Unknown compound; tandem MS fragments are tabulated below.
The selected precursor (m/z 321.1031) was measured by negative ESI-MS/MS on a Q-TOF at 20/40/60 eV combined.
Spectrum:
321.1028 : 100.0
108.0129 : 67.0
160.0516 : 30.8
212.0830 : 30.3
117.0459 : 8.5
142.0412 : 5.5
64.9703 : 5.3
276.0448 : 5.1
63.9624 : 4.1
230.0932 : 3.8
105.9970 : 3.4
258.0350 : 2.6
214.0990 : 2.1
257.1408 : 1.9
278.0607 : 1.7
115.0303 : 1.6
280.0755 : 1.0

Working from [M-H]-: M = 321.1031 + 1.0073 = 322.1104 Da.
Within 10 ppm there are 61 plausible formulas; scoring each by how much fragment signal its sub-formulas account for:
C14H18N4O3S +1.3 ppm, 100%
C10H22F3N2O2PS +3.7 ppm, 94%
C12H23N2O4PS -3.8 ppm, 99%
C13H23ClN2O3S -4.4 ppm, 94%
Tied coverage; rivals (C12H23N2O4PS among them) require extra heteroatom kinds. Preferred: C14H18N4O3S, +1.3 ppm, RDBE 8.
Fragments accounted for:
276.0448 C12H10N3O3S-, loss of dimethylamine or ethylamine (C2H7N)
212.0830 C12H10N3O-, loss of C2H7NO2S
160.0516 C8H6N3O-, loss of C6H11NO2S
142.0412 C8H4N3-, loss of C6H13NO3S
117.0459 C7H5N2-, loss of C7H12N2O3S
108.0129 C2H6NO2S-, loss of C12H11N3O
64.9703 HO2S-, loss of C14H16N4O
Substructures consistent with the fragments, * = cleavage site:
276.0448 *S(=O)(=O)C1CCN(C(=O)c2cccc3cn[nH]c23)C1
212.0830 *C1CCN(C(=O)c2cccc3cn[nH]c23)C1
160.0516 *N(*)C(=O)c1cccc2cn[nH]c12
117.0459 *c1cccc2cn[nH]c12
This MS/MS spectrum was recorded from CCNS(=O)(=O)C1CCN(C(=O)c2cccc3cn[nH]c23)C1, which has the formula C14H18N4O3S.
